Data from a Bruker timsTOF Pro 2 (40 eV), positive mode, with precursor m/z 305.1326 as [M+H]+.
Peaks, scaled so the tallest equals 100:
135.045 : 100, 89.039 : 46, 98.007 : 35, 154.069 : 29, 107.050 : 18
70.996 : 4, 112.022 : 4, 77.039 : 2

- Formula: C16H20N2O2S
- Suggested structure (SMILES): CC(C)(C)c1nc(CNC(=O)c2cccc(CO)c2)cs1
- Name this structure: N-[(2-tert-butyl-1,3-thiazol-4-yl)methyl]-3-(hydroxymethyl)benzamide
